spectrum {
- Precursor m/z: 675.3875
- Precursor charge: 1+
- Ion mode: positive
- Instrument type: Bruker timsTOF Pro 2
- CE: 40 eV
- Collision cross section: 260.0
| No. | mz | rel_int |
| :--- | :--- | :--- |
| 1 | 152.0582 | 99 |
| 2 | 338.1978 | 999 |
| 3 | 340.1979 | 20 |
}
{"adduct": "[2M+H]+", "formula": "C19H23N5O", "fragments": "338.1978 C19H24N5O+; 152.0582 C5H6N5O+", "smiles": "Cc1ccc(C2(CNc3nc4[nH]ncc4c(=O)[nH]3)CCCC2)c(C)c1"}
